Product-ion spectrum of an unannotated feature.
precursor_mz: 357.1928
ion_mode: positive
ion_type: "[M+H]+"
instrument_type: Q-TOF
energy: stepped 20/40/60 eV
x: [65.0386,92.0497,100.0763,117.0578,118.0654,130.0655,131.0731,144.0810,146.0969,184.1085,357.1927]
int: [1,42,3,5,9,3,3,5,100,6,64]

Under [M+H]+, neutral M equals 357.1928 - 1.0073 = 356.1855 Da.
Within 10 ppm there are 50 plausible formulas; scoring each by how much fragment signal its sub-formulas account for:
C16H25FN4O4 -1.3 ppm, 100%
C19H24N4O3 +1.9 ppm, 100%
C13H25N8O2P +4.8 ppm, 100%
C12H21FN10O2 +6.2 ppm, 100%
Rather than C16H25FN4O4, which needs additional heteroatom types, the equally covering C19H24N4O3 is selected (+1.9 ppm, RDBE 10).
Interpretation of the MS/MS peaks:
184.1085 C8H14N3O2+, loss of C11H11NO
146.0969 C10H12N+, loss of C9H13N3O3
144.0810 C10H10N+, loss of C9H15N3O3
131.0731 C9H9N+, loss of C10H16N3O3
118.0654 C8H8N+, loss of C11H17N3O3
117.0578 C8H7N+, loss of C11H18N3O3
92.0497 C6H6N+, loss of C13H19N3O3
Our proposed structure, o1c(C)nnc1C1CN(C(=O)C2(c3cccnc3)CCCC2)CC(C)O1, matches the formula C19H24N4O3.
